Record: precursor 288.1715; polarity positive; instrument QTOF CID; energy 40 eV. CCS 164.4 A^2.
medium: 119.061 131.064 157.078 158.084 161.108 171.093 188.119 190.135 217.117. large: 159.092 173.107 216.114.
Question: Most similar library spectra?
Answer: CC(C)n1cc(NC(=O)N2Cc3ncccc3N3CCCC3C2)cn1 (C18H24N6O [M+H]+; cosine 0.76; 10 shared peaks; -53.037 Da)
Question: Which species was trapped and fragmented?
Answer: [M+H]+
Question: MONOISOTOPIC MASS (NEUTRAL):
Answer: 287.1634
Question: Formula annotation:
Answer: C16H21N3O2
Question: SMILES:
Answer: O=C(C(O)C1CC1)N1Cc2ncccc2N2CCCC2C1
